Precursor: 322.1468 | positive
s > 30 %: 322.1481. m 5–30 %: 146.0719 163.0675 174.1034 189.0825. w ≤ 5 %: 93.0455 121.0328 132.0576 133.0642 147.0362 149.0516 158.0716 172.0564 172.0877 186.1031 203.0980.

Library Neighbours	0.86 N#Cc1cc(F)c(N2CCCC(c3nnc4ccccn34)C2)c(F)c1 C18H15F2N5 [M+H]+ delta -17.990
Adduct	[M+H]+
Neutral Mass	321.1390
Formula	C18H16FN5
Precursor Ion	C18H17FN5+
Smiles	N#Cc1c(F)cccc1N1CCCC(c2nnc3ccccn23)C1
Instrument	Bruker timsTOF Pro 2
Collision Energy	20/40/60 eV combined
Ccs	168.5
